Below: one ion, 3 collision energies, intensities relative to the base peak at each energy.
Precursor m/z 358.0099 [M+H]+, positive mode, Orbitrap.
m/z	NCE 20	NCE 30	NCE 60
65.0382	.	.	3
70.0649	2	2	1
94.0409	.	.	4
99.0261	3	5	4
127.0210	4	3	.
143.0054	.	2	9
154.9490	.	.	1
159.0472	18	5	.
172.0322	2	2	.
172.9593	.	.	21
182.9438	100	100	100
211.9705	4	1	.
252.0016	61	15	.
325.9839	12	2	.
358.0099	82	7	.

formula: C14H16BrNO3S
name: methyl 2-((1-(3-bromobenzoyl)pyrrolidin-3-yl)thio)acetate
smiles: COC(=O)CSC1CCN(C(=O)c2cccc(Br)c2)C1
